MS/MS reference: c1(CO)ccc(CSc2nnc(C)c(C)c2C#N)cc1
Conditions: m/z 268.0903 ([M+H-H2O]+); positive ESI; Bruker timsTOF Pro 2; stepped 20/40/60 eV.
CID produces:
30-100%: 91.0543 [C7H7+], 104.0618 [C8H8+], 234.1031, 235.1102, 268.0908 [C15H14N3S+]. 5-30%: 78.0466 [C6H6+], 103.0545 [C8H7+], 177.0365 [C8H7N3S+].
